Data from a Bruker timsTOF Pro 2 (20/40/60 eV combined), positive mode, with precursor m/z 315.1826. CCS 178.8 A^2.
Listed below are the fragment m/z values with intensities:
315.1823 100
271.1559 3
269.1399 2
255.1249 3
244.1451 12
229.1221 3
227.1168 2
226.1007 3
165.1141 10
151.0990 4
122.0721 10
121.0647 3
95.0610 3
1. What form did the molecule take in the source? [M+H]+
2. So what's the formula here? C17H22N4O2
3. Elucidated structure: COc1cccc(C2CN(c3ccnc(N(C)C)n3)CCO2)c1
